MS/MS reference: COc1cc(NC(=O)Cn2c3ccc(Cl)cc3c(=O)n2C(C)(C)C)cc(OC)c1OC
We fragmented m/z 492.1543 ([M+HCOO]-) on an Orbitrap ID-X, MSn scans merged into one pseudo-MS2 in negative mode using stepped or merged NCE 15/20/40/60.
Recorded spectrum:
44.9977(7) 109.9929(3) 153.0193(3) 165.9935(100) 167.0014(8) 168.0427(4) 179.0014(3) 180.0095(3) 191.9968(3) 223.0641(64) 230.0124(2) 316.0486(10) 331.0726(3) 388.1431(17) 446.1488(29)
